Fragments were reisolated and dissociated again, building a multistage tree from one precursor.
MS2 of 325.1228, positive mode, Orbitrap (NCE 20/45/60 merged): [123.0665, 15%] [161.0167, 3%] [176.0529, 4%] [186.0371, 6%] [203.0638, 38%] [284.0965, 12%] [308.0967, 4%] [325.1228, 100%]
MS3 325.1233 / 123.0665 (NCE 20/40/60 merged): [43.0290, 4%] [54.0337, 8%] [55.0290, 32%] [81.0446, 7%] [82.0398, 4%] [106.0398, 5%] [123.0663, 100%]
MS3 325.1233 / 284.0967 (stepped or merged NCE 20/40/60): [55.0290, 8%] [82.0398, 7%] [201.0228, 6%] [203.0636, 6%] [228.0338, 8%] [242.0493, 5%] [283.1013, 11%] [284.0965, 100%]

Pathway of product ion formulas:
C16H17N6S+, minus C11H10N2S gives C5H7N4+
C16H17N6S+, minus C2H3N gives C14H14N5S+
ADDUCT: [M+H]+
FORMULA: C16H16N6S
SMILES: Cc1nn(-c2ncnc3sc4c(c23)CCCCC4)c(N)c1C#N
